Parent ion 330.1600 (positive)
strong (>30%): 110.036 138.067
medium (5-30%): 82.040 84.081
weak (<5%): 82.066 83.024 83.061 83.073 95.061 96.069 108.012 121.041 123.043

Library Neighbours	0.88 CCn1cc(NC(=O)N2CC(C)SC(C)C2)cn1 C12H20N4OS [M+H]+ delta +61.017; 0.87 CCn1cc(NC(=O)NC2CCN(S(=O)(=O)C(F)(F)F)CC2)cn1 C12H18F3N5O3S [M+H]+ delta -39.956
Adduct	[M+H]+
Candidate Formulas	C13H23N5O3S (+1.7 ppm), C20H24ClNO (-5.8 ppm), C14H24N3O4P (+6.9 ppm), C13H26ClF2N3S (+7.1 ppm), C11H22F3N5OS (+9.1 ppm); 42 CHNOPSFCl formulas within 10 ppm
Formula	C13H23N5O3S
Smiles	CCn1cc(NC(=O)N(C)C2CCN(S(C)(=O)=O)CC2)cn1
Name	3-(1-ethyl-1H-pyrazol-4-yl)-1-(1-methanesulfonylpiperidin-4-yl)-1-methylurea
Instrument	Bruker timsTOF Pro 2
Collision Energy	60 eV
Ccs	175.6
